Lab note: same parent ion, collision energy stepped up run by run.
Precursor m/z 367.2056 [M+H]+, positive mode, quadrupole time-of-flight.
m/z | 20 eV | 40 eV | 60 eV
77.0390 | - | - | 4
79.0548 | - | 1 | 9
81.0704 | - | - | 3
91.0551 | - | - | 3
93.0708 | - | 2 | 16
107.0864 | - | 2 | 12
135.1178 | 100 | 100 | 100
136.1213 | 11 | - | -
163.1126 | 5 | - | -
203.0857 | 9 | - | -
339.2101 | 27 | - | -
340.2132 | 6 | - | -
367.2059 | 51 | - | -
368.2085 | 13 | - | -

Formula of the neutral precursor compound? C19H30N2O3S. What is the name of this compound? 1-(adamantane-1-carbonyl)-4-[(1-methylcyclopropyl)sulfonyl]piperazine. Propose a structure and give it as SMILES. CC1(S(=O)(=O)N2CCN(C(=O)C34CC5CC(CC(C5)C3)C4)CC2)CC1.
